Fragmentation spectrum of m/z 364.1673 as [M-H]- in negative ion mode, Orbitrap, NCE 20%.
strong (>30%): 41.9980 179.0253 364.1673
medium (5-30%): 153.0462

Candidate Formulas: C15H29Cl2N5O (-0.9 ppm), C13H25ClFN7O2 (+1.0 ppm), C18H24FN3O4 (-1.4 ppm), C13H27F4N3O2S (-3.9 ppm), C15H24N7O2P (+4.6 ppm); 29 CHNOPSFCl formulas within 5 ppm
Formula: C18H24FN3O4
Fragments: 41.9980 CNO-
Groups: amide, alcohol, urea, benzene ring, morpholine, aryl fluoride
Smiles: NC(=O)c1cc(NC(=O)N2CCOCC2C2CCCCC2O)ccc1F
